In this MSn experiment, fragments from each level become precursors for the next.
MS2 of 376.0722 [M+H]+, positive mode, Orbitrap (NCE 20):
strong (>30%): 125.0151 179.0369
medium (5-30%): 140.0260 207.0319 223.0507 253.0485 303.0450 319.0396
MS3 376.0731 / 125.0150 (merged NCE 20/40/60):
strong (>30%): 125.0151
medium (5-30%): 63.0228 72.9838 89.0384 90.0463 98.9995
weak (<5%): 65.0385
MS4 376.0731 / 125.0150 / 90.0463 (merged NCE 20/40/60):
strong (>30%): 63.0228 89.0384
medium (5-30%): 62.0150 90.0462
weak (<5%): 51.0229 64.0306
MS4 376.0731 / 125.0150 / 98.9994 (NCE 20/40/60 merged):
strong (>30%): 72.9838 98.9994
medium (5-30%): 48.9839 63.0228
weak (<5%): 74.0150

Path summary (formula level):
C17H16Cl2N5O+, minus C10H10ClN5O gives C7H6Cl+, minus Cl gives C7H6+
C17H16Cl2N5O+, minus C10H10ClN5O gives C7H6Cl+, minus C2H2 gives C5H4Cl+
Question: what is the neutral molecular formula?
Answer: C17H15Cl2N5O
Question: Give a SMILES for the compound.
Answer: Cc1ccc(NC(=O)c2nnn(Cc3ccccc3Cl)c2N)c(Cl)c1
